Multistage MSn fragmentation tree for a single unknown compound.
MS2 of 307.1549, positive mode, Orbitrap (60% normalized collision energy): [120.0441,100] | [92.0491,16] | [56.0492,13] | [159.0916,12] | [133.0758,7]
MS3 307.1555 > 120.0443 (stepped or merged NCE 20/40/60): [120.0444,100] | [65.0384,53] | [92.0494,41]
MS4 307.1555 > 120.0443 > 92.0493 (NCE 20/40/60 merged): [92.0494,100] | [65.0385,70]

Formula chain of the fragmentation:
C18H19N4O+ -(C11H13N3)-> C7H6NO+ -(CO)-> C6H6N+
{"adduct": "[M+H]+", "formula": "C18H18N4O", "smiles": "c12ccccc1n(C1CN(C(=O)Cc3cccnc3)C1)c(C)n2"}
